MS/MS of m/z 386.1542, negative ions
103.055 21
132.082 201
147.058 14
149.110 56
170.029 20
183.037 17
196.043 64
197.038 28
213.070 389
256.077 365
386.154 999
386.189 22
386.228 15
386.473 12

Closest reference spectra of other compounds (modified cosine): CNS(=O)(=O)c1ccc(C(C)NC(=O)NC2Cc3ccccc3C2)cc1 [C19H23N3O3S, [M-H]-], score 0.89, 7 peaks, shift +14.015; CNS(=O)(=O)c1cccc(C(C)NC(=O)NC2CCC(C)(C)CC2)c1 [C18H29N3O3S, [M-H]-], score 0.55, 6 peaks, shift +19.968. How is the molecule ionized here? [M-H]-. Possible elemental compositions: C20H25N3O3S (-0.5 ppm), C21H26NO4P (+4.0 ppm), C13H30N3O6PS (+5.6 ppm); 96 CHNOPSFCl formulas within 10 ppm. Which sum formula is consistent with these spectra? C20H25N3O3S. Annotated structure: CNS(=O)(=O)c1ccc(C(C)NC(=O)NC2(C)Cc3ccccc3C2)cc1. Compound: 3-(2-methyl-2,3-dihydro-1H-inden-2-yl)-1-{1-[4-(methylsulfamoyl)phenyl]ethyl}urea. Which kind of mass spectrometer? Bruker timsTOF Pro 2. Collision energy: 20/40/60 eV combined. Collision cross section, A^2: 191.8.
